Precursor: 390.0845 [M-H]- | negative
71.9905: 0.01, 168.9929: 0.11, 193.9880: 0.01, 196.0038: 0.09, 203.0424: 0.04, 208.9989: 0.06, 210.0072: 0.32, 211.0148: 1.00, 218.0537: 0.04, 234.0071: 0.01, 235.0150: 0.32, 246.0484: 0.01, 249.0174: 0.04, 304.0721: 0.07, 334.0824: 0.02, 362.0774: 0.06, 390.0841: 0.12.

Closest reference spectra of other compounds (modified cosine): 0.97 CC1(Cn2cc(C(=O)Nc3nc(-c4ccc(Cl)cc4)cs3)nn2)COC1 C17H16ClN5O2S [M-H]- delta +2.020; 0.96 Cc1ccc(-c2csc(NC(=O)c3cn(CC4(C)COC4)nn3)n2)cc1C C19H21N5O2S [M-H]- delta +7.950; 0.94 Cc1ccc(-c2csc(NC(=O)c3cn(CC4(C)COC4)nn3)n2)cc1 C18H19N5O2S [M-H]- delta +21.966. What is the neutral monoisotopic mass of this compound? 391.0915. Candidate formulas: C17H15F2N5O2S (+0.8 ppm), C12H15F6N5OS (+4.2 ppm), C16H20Cl2F5N (+6.3 ppm), C12H22FNO10S (-7.8 ppm), C10H16F3N5O8 (-8.5 ppm); 159 CHNOPSFCl formulas within 10 ppm. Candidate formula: C17H15F2N5O2S. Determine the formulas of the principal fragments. 211.0148 C9H5F2N2S-, 208.9989 C9H3F2N2S-, 196.0038 C9H4F2NS-. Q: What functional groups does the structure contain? amide; benzene ring; thiazole; aryl fluoride. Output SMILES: CC1(Cn2cc(C(=O)Nc3nc(-c4ccc(F)c(F)c4)cs3)nn2)COC1. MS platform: Bruker timsTOF Pro 2. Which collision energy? 20/40/60 eV combined. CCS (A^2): 199.7.
